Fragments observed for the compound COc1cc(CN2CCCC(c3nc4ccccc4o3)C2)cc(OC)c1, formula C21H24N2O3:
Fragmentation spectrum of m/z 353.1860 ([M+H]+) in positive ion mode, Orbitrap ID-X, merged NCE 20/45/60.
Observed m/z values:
mz,intensity,formula
151.075,999,C9H11O2+
353.186,879,C21H25N2O3+
91.054,132,C7H7+
121.065,106,C8H9O+
95.049,58,C6H7O+
146.060,29,C9H8NO+
108.057,26,C7H8O+
